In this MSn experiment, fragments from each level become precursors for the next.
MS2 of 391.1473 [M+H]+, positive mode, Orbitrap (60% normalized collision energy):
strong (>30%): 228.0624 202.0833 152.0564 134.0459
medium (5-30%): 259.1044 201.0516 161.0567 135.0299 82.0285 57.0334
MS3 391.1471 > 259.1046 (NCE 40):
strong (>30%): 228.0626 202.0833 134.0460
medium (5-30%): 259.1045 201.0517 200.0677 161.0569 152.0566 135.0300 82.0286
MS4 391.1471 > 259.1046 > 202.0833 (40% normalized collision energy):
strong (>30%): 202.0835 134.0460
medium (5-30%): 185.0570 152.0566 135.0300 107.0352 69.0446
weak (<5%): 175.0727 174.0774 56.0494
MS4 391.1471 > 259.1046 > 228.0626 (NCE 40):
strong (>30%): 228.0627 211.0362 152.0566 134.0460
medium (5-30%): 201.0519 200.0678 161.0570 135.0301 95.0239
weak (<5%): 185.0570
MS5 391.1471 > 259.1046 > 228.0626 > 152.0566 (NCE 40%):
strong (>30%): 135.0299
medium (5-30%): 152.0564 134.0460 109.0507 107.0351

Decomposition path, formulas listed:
C15H19N8O5+ -(C5H8O4)-> C10H11N8O+ -(C2H3NO)-> C8H8N7+
C15H19N8O5+ -(C5H8O4)-> C10H11N8O+ -(CH5N)-> C9H6N7O+
- What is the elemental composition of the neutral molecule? C15H18N8O5
- Name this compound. Regadenoson
- Deduced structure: CNC(=O)c1cnn(-c2nc(N)c3ncn(C4OC(CO)C(O)C4O)c3n2)c1
